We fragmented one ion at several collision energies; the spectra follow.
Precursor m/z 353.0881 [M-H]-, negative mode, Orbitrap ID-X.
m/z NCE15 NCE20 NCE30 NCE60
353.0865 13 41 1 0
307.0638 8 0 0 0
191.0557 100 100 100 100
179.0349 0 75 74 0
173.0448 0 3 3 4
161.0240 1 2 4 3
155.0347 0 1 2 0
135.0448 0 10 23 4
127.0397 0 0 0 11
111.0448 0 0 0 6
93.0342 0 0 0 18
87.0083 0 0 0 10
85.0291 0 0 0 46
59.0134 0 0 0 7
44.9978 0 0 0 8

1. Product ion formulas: 191.0557 C7H11O6-, 179.0349 C9H7O4-, 135.0448 C8H7O2-, 127.0397 C6H7O3-, 93.0342 C6H5O-, 87.0083 C3H3O3-, 85.0291 C4H5O2-
2. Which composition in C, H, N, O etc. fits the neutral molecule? C16H18O9
3. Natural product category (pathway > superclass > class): Shikimates and Phenylpropanoids / Phenylpropanoids (C6-C3) / Cinnamic acids and derivatives
4. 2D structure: O=C(O)C1(O)CC(O)C(O)C(OC(=O)C=Cc2ccc(O)c(O)c2)C1
5. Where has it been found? Malus pumila, Malus domestica, Hypericum perforatum and 419 more
